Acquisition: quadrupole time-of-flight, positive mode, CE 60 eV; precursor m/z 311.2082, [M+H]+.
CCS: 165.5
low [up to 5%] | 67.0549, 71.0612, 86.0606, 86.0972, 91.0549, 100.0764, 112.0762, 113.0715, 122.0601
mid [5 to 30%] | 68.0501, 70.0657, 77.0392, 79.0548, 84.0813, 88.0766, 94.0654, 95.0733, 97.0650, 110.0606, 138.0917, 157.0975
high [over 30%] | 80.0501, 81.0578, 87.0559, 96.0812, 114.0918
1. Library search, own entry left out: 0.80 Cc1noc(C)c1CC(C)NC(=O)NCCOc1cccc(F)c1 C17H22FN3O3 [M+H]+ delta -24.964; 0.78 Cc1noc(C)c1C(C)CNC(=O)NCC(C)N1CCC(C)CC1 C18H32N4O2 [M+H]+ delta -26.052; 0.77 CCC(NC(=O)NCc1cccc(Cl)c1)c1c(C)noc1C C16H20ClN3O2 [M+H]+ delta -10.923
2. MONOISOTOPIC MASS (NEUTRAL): 310.2005
3. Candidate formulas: C15H26N4O3 (+1.4 ppm), C10H27ClN8O (+4.2 ppm), C12H30N4O3S (-9.5 ppm); 13 CHNOPSFCl formulas within 10 ppm
4. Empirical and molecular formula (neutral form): C15H26N4O3
5. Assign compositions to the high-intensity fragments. 114.0918 C6H12NO+; 96.0812 C6H10N+; 87.0559 C3H7N2O+; 81.0578 C5H7N+; 80.0501 C5H6N+
6. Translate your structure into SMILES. Cc1noc(C)c1C(C)CNC(=O)NCCN1CCOCC1
